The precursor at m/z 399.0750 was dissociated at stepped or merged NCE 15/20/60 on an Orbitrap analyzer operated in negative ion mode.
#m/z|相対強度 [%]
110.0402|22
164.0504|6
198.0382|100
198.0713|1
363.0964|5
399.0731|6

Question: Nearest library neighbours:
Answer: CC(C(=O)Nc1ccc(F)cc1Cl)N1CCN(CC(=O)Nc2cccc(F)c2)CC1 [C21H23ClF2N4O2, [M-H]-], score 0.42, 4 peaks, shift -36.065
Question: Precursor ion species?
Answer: [M+Cl]-
Question: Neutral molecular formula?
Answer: C18H18F2N2O2S
Question: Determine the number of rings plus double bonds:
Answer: 10
Question: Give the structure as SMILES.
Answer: O=C(CCSCCC(=O)Nc1cccc(F)c1)Nc1cccc(F)c1
